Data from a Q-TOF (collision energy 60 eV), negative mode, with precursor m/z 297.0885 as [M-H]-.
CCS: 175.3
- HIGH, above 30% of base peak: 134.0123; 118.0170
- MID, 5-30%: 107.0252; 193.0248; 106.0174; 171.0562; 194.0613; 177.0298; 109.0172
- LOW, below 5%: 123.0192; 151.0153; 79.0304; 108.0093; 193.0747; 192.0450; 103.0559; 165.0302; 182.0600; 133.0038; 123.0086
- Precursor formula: C16H13N2O4-
- Assign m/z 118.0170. C6H2N2O-
- Elemental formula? C16H14N2O4
- What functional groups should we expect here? ester, amide, methoxy, benzene ring, pyridine
- SMILES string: c1c(C(=O)OC)c[nH]c(=O)c1NC(=O)c1ccc(C=C)cc1
